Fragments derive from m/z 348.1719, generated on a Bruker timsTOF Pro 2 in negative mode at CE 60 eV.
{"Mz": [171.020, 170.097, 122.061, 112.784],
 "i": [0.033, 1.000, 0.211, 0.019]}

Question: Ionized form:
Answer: [M-H]-
Question: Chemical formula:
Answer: C21H23N3O2
Question: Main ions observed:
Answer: 170.097 C12H12N-; 122.061 C7H8NO-
Question: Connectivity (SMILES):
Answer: Cc1cc(C)c(CNC(=O)c2cc(C(C)C)nc3ccccc23)c(=O)[nH]1
